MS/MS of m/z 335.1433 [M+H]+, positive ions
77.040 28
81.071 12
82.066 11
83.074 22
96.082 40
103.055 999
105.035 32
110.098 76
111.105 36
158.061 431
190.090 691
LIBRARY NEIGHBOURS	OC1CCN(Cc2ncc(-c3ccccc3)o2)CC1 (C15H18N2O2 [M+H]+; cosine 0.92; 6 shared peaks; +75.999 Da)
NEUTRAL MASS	334.1351
FORMULA	C17H22N2O3S
DIAGNOSTIC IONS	77.040 = phenyl
SMILES	CS(=O)(=O)CC1CCCCN1Cc1ncc(-c2ccccc2)o1
INSTRUMENT	Bruker timsTOF Pro 2
COLLISION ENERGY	40 eV
CCS	178.9
